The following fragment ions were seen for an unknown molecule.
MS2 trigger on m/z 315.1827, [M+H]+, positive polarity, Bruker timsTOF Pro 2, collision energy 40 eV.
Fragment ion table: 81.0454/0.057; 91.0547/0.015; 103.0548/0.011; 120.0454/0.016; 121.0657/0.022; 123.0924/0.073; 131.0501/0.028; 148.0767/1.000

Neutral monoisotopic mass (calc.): 314.1743. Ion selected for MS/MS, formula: C17H23N4O2+. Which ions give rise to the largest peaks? 148.0767 C9H10NO+; 123.0924 C7H11N2+; 81.0454 C4H5N2+. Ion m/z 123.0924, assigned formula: C7H11N2+. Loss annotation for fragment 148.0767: C8H13N3O. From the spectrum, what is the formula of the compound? C17H22N4O2. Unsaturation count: 9. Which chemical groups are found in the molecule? amide; secondary amine; benzene ring; pyrazole. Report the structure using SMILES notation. CC(C)n1ccc(CNC(=O)C2NCCOc3ccccc32)n1.
